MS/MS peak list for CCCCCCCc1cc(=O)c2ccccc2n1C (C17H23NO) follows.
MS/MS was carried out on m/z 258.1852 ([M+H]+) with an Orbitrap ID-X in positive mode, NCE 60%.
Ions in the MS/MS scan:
<peaks>
peak 258.1853 27 C17H24NO+
peak 186.0915 14 C12H12NO+
peak 173.0836 100 C11H11NO+
peak 172.0757 3 C11H10NO+
peak 159.0679 3 C10H9NO+
peak 158.0601 7 C10H8NO+
peak 144.0807 3 C10H10N+
peak 132.0569 9
</peaks>
